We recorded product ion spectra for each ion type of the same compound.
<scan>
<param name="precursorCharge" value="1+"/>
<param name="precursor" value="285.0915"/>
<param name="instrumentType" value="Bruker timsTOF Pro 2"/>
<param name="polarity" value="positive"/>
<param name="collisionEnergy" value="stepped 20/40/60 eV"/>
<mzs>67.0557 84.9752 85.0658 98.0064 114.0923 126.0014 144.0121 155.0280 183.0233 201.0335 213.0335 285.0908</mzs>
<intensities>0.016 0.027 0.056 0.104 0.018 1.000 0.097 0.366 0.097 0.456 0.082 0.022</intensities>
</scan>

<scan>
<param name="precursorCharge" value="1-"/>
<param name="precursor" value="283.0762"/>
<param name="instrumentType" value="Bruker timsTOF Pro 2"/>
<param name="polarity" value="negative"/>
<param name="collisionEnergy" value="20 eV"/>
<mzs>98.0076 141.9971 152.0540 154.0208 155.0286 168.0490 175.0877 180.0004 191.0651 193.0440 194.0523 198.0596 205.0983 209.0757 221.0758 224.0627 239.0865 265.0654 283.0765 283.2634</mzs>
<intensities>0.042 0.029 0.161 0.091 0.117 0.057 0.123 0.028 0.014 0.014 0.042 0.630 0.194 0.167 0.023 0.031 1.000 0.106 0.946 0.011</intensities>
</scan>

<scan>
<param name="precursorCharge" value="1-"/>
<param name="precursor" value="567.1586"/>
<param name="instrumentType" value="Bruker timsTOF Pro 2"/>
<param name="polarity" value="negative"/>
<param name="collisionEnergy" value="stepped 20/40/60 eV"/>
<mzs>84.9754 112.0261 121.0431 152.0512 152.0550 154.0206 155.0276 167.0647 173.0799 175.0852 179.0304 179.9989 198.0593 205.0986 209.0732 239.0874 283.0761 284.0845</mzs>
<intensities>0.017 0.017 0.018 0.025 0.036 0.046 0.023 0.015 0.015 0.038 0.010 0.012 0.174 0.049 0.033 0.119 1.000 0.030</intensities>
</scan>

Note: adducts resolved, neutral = 284.0842 from 285.0915 as [M+H]+, 284.0835 from 283.0762 as [M-H]-, 284.0829 from 567.1586 as [2M-H]-.
Q: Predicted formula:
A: C12H16N2O4S
Q: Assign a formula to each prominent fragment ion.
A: from the [M+H]+ precursor, 201.0335 C7H9N2O3S+, 183.0233 C7H7N2O2S+, 155.0280 C6H7N2OS+, 126.0014 C5H4NOS+, 98.0064 C4H4NS+
Q: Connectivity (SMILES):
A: Cc1nc(C(=O)N(CC(=O)O)C2CCOCC2)cs1
